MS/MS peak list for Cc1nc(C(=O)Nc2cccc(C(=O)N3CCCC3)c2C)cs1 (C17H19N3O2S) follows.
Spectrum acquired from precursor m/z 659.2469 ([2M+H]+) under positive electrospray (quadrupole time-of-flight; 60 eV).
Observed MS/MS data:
#ProductMz	rel_int	Annotation
98.0599	48	C5H8NO+
126.0011	999	C5H4NOS+
134.0607	87	C8H8NO+
312.1170	69	C17H18N3OS+
330.1273	303	C17H20N3O2S+
Ion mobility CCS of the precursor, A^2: 258.6
